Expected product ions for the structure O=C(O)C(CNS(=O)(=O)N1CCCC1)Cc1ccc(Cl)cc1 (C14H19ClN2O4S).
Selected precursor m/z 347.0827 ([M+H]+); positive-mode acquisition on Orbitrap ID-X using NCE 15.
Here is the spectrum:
70.0651 3
72.0807 4
134.0270 10
151.0535 83
152.0375 7
158.0837 2
163.0535 100
179.0258 20
329.0718 72
347.0820 12
